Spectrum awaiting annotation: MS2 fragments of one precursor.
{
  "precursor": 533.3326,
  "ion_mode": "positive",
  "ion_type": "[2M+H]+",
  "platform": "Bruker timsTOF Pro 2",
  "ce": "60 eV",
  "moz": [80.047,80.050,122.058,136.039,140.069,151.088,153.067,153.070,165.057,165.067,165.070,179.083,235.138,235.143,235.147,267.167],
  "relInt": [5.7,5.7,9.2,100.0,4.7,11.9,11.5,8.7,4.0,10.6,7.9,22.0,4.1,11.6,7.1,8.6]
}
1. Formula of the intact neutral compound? C14H22N2O3
2. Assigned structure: COC(CNC(=O)c1ccn(C)c(=O)c1)C(C)(C)C
